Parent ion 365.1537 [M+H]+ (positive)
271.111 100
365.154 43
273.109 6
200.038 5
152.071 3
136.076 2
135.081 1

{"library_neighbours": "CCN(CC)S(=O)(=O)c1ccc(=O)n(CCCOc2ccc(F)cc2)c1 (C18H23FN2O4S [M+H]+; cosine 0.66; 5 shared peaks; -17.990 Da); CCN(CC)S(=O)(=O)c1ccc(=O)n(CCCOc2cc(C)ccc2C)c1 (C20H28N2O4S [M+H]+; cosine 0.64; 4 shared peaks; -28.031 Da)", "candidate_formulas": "C8H20ClF3N10O (+0.6 ppm), C18H24N2O4S (+2.0 ppm), C14H28F3O3PS (+4.2 ppm), C11H16F4N10 (-8.6 ppm); 91 CHNOPSFCl formulas within 10 ppm", "formula": "C18H24N2O4S", "name": "N,N-diethyl-6-oxo-1-(3-phenoxypropyl)-1,6-dihydropyridine-3-sulfonamide", "smiles": "CCN(CC)S(=O)(=O)c1ccc(=O)n(CCCOc2ccccc2)c1", "instrument": "Bruker timsTOF Pro 2", "collision_energy": "20 eV", "ccs": "188.9"}
